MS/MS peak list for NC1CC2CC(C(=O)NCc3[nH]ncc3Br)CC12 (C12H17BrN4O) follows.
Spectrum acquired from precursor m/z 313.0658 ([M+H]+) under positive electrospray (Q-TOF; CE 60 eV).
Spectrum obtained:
67.055 5
77.039 94
79.030 3
80.038 9
91.055 77
93.071 22
95.086 3
110.097 13
131.945 8
138.092 3
158.956 100
